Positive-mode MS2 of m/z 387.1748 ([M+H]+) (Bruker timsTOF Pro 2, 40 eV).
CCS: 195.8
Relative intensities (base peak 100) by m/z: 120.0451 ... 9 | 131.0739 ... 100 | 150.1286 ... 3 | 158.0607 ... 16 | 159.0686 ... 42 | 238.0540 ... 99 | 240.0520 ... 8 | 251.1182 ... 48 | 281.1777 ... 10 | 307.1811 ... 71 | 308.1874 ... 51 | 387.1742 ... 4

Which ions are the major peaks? 307.1811 C20H23N2O+, 238.0540 C11H12NO3S+, 131.0739 C9H9N+
Which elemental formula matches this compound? C21H26N2O3S
Count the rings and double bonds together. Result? 10
Identify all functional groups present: amide, aniline nitrogen, sulfonamide, benzene ring
Enter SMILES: CCCCN(C(=O)c1ccc2c(c1)CCCN2S(C)(=O)=O)c1ccccc1
